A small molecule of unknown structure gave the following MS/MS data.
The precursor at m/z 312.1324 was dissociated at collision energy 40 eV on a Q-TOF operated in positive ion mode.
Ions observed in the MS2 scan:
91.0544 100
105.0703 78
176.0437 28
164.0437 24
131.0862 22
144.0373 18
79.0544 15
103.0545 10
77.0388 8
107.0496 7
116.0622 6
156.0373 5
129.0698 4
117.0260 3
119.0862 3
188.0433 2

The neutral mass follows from [M+H]+ as 312.1324 - 1.0073 = 311.1251 Da.
Of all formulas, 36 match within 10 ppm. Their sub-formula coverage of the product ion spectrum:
C15H16F3N3O +1.9 ppm, 100%
C15H19F2N3S -5.3 ppm, 100%
C18H15F2N3 +5.5 ppm, 100%
C8H13F4N9 +6.8 ppm, 100%
The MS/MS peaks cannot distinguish C15H16F3N3O from C18H15F2N3. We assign C15H16F3N3O (+1.9 ppm error, RDBE 8).
Breaking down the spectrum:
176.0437 C6H5F3N3+, loss of C9H12O
164.0437 C5H5F3N3+, loss of C10H12O
144.0373 C5H4F2N3+, loss of C10H13FO
105.0703 C8H9+, loss of C7H8F3N3O
91.0544 C7H7+, loss of C8H10F3N3O; benzyl/tropylium
Substructures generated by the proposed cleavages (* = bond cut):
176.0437 *C(*)Nc1nccc(C(F)(F)F)n1
164.0437 *Nc1nccc(C(F)(F)F)n1
105.0703 *C(C)c1ccccc1
91.0544 *C(*)c1ccccc1
Formula C15H16F3N3O - structure CC(c1ccccc1)C(CO)Nc1nccc(C(F)(F)F)n1.
